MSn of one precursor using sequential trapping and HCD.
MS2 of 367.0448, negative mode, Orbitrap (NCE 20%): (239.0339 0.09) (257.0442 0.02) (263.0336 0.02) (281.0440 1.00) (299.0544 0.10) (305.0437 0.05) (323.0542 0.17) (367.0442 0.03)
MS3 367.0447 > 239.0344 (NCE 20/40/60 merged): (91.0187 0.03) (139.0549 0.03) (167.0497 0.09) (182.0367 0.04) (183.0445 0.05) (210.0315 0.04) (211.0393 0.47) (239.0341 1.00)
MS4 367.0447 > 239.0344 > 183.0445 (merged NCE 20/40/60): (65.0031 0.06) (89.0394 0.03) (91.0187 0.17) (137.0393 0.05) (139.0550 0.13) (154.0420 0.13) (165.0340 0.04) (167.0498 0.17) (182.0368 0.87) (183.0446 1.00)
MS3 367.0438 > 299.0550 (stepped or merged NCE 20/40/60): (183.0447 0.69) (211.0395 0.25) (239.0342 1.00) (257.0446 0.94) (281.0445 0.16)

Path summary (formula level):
C19H11O8- -(C5H4O4)-> C14H7O4- -(C2O2)-> C12H7O2-
C19H11O8- -(C3O2)-> C16H11O6-
Adduct: [M-H]-
Formula: C19H12O8
Class: Anthracenecarboxylic acids and derivatives
Smiles: CC(=O)Oc1cccc2c1C(=O)c1c(OC(C)=O)cc(C(=O)O)cc1C2=O
Name: Diacerein
